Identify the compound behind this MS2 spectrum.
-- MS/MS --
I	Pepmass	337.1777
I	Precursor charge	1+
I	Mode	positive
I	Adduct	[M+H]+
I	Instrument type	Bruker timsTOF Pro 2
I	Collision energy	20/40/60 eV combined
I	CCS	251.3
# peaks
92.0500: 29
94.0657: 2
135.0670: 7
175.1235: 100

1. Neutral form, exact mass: 336.1699
2. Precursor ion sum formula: C18H21N6O+
3. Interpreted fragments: 175.1235 C11H15N2+, 135.0670 C6H7N4+, 92.0500 C6H6N+
4. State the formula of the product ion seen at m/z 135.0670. C6H7N4+
5. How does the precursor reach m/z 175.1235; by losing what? C7H6N4O
6. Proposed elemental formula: C18H20N6O
7. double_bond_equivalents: 12
8. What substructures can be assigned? amide; tertiary amine; pyridine; piperidine; pyrazole; pyrimidine
9. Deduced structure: O=C(Nc1ccnc2ccnn12)C1CCCCN1Cc1cccnc1
10. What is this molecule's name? N-{pyrazolo[1,5-a]pyrimidin-7-yl}-1-[(pyridin-3-yl)methyl]piperidine-2-carboxamide
